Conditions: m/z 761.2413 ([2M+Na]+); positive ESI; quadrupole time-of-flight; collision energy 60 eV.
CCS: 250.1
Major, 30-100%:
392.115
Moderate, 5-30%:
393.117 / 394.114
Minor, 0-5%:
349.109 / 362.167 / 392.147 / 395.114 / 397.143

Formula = C17H21ClFN3O3
Fragments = 392.115 C17H21ClFN3NaO3+
